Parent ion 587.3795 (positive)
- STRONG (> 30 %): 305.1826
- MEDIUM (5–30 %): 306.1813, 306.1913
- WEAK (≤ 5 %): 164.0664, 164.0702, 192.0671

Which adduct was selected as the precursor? [2M+Na]+
Monoisotopic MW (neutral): 282.1943
Chemical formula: C15H26N2O3
Product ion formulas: 192.0671 C10H10NO3+, 164.0702 C9H10NO2+
Sum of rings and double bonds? 4
Structural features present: carboxylic acid, amide, tertiary amine, piperidine
Best-matching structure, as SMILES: CN(C(=O)CN1CCCCC1C(=O)O)C1CCCCC1
Which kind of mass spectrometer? Bruker timsTOF Pro 2
Collision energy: 40 eV
CCS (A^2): 243.5
